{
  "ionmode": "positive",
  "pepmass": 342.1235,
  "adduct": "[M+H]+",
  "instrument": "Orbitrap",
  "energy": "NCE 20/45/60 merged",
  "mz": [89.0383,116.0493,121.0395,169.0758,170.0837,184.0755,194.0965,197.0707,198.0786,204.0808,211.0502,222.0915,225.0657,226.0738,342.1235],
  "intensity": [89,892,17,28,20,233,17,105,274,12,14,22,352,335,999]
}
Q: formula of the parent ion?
C21H16N3O2+
Interpret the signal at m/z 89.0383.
C7H5+
Determine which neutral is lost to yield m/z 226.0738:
C8H6N
Formula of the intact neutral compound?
C21H15N3O2
Calc. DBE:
16
Predicted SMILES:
Cc1ccc2c(c1)N(Cc1ccc(C#N)cc1)C(=O)c1cccnc1O2
